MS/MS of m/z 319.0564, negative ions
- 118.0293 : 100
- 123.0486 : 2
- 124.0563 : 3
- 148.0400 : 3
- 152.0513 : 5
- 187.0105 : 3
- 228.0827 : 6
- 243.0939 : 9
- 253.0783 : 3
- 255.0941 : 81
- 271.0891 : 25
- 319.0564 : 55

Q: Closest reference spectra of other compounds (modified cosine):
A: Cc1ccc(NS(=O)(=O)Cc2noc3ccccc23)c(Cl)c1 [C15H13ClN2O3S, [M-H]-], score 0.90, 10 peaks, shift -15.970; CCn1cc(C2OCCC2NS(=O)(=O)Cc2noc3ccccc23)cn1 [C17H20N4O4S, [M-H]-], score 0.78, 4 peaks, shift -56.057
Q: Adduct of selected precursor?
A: [M-H]-
Q: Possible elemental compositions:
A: C9H13ClN6O5 (+0.3 ppm), C15H13FN2O3S (+1.8 ppm), C11H12F3N4O2P (-4.1 ppm); 42 CHNOPSFCl formulas within 5 ppm
Q: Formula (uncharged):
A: C15H13FN2O3S
Q: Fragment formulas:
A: 187.0105 C7H6FNO2S-, 124.0563 C7H7FN-, 118.0293 C7H4NO-
Q: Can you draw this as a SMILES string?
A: Cc1ccc(NS(=O)(=O)Cc2noc3ccccc23)cc1F
Q: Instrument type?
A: Orbitrap ID-X
Q: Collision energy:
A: 20% (normalized)
